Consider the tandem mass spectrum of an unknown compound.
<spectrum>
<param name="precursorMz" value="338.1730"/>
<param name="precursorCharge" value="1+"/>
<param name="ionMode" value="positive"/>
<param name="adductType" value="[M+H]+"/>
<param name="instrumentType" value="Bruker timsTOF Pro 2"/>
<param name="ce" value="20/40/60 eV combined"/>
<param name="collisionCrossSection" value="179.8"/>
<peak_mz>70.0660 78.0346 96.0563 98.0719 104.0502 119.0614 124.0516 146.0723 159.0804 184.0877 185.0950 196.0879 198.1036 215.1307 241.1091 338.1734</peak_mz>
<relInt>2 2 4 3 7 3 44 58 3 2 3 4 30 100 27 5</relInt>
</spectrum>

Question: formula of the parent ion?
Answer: C17H20N7O+
Question: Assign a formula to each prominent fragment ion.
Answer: 215.1307 C12H15N4+, 146.0723 C8H8N3+, 124.0516 C5H6N3O+
Question: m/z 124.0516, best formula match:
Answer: C5H6N3O+
Question: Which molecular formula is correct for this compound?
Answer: C17H19N7O
Question: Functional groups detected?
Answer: urea, benzene ring, pyrrolidine, pyrazole
Question: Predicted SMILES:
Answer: Cn1ccc(NC(=O)N2CCCC2c2nc(-c3ccccc3)n[nH]2)n1
